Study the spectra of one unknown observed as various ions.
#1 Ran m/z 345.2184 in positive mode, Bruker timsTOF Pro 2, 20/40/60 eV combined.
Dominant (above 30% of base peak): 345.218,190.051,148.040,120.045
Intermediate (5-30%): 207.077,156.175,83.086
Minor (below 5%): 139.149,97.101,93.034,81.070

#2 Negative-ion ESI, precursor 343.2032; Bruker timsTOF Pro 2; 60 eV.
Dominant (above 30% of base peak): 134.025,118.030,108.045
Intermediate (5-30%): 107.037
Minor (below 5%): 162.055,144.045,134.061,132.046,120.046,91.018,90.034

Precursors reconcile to 344.2111 from 345.2184 as [M+H]+; 344.2105 from 343.2032 as [M-H]-.
Formula: C20H28N2O3. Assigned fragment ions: from the [M-H]- precursor, 144.045 C9H6NO-, 134.025 C7H4NO2-, 118.030 C7H4NO-, 108.045 C6H6NO-, 107.037 C6H5NO-. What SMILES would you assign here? CC(C)(C)C1CCCCC1NC(=O)CC1Oc2ccccc2NC1=O.
